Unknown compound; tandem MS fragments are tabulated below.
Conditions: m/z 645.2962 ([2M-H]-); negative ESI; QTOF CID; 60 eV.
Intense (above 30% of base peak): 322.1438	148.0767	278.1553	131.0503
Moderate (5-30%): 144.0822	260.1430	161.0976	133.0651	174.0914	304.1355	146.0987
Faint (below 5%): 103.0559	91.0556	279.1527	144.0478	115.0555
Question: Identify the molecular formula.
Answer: C20H21NO3
Question: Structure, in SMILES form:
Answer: CCC1c2ccccc2CN1C(=O)CCc1ccccc1C(=O)O
